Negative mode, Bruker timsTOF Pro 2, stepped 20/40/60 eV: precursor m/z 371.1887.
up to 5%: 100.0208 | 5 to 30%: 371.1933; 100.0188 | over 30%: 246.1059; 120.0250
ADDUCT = [M-H]-
FORMULA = C20H25FN4O2
GROUPS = amide; nitrile; urea; benzene ring; piperidine; aryl fluoride
SMILES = N#Cc1cc(C(=O)N2CCC(NC(=O)NC3CCCCC3)CC2)ccc1F
